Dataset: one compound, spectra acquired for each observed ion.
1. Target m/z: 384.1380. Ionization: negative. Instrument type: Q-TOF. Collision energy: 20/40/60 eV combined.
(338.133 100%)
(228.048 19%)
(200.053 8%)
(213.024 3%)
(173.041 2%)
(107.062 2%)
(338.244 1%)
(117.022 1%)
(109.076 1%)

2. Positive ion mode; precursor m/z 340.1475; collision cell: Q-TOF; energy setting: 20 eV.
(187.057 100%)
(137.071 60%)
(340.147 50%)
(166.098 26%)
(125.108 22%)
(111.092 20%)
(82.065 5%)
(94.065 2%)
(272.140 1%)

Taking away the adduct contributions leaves 339.1398 from 384.1380 as [M+HCOO]-; 339.1402 from 340.1475 as [M+H]+.
formula	C16H19F2N3O3
fragments	from the [M+HCOO]- precursor, 338.133 C16H18F2N3O3-; 228.048 C10H8F2NO3-; 213.024 C9H5F2NO3-; 200.053 C9H8F2NO2-
smiles	COc1cc(CNC(=O)N2CCC(C#N)CC2)ccc1OC(F)F
